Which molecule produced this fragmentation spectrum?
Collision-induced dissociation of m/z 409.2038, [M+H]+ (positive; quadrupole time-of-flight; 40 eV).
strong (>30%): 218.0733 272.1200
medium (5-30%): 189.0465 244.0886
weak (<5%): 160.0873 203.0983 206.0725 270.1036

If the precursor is [M+H]+, then M = 409.2038 - 1.0073 = 408.1965 Da.
Of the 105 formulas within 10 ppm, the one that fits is C23H25FN4O2 (+0.9 ppm, RDBE 13).
Candidate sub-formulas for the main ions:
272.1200 C15H15FN3O+, loss of C8H11NO
244.0886 C13H11FN3O+, loss of C10H15NO
218.0733 C11H9FN3O+, loss of C12H17NO
189.0465 C10H6FN2O+, loss of C13H20N2O
Explained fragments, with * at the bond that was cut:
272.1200 *C1CCN(c2nccc(Oc3ccc(F)cc3)n2)CC1
189.0465 *c1nccc(Oc2ccc(F)cc2)n1
The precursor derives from 1-[4-(4-fluorophenoxy)pyrimidin-2-yl]-N-(2-phenoxyethyl)piperidin-4-amine (C23H25FN4O2), SMILES Fc1ccc(Oc2ccnc(N3CCC(NCCOc4ccccc4)CC3)n2)cc1.
